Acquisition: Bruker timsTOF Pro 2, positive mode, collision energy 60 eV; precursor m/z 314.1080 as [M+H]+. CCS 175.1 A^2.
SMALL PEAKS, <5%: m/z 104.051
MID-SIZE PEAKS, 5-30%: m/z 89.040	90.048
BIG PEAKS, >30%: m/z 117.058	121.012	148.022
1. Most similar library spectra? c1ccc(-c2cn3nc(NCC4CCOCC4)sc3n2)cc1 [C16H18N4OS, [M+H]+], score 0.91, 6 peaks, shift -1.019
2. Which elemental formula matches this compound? C15H15N5OS
3. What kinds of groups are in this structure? amide; benzene ring; pyrrolidine; imidazole
4. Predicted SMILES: NC(=O)C1CCN(c2nn3cc(-c4ccccc4)nc3s2)C1
5. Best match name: 1-{6-phenylimidazo[2,1-b][1,3,4]thiadiazol-2-yl}pyrrolidine-3-carboxamide
